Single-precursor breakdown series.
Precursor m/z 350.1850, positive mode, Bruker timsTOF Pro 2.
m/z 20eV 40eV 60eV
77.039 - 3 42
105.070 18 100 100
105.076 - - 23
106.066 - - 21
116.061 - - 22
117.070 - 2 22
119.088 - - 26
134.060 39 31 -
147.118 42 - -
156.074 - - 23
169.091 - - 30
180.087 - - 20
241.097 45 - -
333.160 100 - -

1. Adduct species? [M+H-H2O]+
2. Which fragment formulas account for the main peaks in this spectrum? 333.160 C21H21N2O2+, 241.097 C14H13N2O2+, 169.091 C12H11N+, 147.118 C11H15+, 134.060 C8H8NO+, 119.088 C9H11+, 117.070 C9H9+, 106.066 C7H8N+
3. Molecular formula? C21H25N3O3
4. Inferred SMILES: Cc1cccc(C(C)(C)CNC(=O)C(=O)Nc2ccccc2CC(N)=O)c1
